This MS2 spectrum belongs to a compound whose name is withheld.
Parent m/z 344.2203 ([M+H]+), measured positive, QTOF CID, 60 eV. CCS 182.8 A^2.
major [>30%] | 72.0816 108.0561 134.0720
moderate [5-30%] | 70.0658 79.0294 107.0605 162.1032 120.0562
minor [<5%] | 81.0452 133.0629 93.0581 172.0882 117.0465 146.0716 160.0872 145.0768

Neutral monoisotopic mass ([M+H]+): 344.2203 - 1.0073 = 343.2130 Da
With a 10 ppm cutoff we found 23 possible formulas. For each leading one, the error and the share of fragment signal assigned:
C14H26FN7O2 -0.5 ppm, 94%
C15H30N5O2P -2.0 ppm, 94%
C17H25N7O +2.8 ppm, 100%
C14H29N7OS -7.0 ppm, 93%
Assigned: C17H25N7O; ppm error +2.8; rings + double bonds 9.
Assign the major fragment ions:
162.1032 C9H12N3+, loss of C8H14N4O
134.0720 C7H8N3+, loss of C10H18N4O
120.0562 C6H6N3+, loss of C11H20N4O
108.0561 C5H6N3+, loss of C12H20N4O
107.0605 C6H7N2+, loss of C11H19N5O
81.0452 C4H5N2+, loss of C13H21N5O
79.0294 C4H3N2+, loss of C13H23N5O
72.0816 C4H10N+, loss of C13H16N6O
70.0658 C4H8N+, loss of C13H18N6O
These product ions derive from CN(C)CCn1ccc(NC(=O)C2CCN(c3cnccn3)CC2)n1, molecular formula C17H25N7O.
